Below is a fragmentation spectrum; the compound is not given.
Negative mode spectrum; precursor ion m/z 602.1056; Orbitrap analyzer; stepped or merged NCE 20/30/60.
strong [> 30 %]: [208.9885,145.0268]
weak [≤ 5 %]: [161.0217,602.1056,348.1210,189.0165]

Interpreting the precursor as [M-H]- gives M = 602.1056 + 1.0073, i.e. 603.1129 Da.
Accurate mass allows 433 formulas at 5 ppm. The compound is C27H23F6NO6S (-3.6 ppm, 14 rings plus double bonds).
What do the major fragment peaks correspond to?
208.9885 C7H4F3O2S-, loss of C20H18F3NO4
145.0268 C7H4F3-, loss of C20H18F3NO6S
Q: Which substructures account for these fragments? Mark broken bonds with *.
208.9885 *S(=O)(=O)c1cccc(C(F)(F)F)c1
145.0268 *c1cccc(C(F)(F)F)c1
Here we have Cintirorgon, C27H23F6NO6S, whose SMILES is CC(C)(CC1CN(S(=O)(=O)c2cccc(C(F)(F)F)c2)c2cc(-c3cc(F)cc(OC(F)F)c3)ccc2O1)C(=O)O.
